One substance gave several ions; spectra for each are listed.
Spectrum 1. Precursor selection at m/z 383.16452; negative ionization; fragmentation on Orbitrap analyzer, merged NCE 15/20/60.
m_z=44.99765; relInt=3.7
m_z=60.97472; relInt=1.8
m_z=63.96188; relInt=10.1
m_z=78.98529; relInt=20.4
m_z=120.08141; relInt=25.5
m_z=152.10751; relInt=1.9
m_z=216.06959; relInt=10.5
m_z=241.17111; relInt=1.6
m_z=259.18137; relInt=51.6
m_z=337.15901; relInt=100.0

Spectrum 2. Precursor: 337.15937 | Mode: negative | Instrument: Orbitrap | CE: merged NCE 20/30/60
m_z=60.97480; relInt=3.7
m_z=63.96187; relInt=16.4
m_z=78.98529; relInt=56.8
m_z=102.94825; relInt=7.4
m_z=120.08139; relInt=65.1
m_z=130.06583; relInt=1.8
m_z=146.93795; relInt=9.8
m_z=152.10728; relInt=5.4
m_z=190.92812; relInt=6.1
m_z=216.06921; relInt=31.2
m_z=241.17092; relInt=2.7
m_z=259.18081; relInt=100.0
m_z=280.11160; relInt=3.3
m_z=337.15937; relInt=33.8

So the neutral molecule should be 338.1663 from 383.16452 as [M+HCOO]-; 338.1666 from 337.15937 as [M-H]-.
Question: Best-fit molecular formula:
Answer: C17H26N2O3S
Question: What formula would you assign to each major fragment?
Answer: from the [M-H]- precursor, 259.18081 C16H23N2O-, 216.06921 C9H14NO3S-, 120.08139 C8H10N-, 78.98529 CH3O2S-, 63.96187 O2S-
Question: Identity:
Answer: 2-[cyclohexyl(methylsulfonyl)amino]-N-(2,5-dimethylphenyl)acetamide
Question: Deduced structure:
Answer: C(=O)(CN(C1CCCCC1)S(C)(=O)=O)Nc1cc(C)ccc1C
